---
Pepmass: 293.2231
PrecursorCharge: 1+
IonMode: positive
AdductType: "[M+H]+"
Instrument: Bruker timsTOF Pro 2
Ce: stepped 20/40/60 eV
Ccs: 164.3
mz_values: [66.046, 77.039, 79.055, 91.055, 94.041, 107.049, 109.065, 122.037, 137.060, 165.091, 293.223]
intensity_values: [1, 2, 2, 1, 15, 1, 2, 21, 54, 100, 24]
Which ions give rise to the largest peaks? 165.091 C10H13O2+, 137.060 C8H9O2+, 122.037 C7H6O2+. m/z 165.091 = C10H13O2+. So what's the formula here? C17H28N2O2. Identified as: [(3-ethoxy-4-methoxyphenyl)methyl][(1-methylpiperidin-3-yl)methyl]amine. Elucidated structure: CCOc1cc(CNCC2CCCN(C)C2)ccc1OC.
